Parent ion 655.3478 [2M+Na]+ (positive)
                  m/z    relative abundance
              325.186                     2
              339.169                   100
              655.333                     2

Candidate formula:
C18H24N2O3
Instrument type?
Bruker timsTOF Pro 2
Energy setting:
stepped 20/40/60 eV
CCS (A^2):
247.1
